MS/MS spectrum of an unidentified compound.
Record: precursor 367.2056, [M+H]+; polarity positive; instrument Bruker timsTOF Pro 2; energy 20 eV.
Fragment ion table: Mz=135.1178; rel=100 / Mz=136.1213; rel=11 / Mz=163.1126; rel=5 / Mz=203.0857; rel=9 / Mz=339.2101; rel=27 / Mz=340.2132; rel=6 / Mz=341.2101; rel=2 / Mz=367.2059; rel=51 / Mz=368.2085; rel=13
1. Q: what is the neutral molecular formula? C19H30N2O3S
2. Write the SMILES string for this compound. CC1(S(=O)(=O)N2CCN(C(=O)C34CC5CC(CC(C5)C3)C4)CC2)CC1
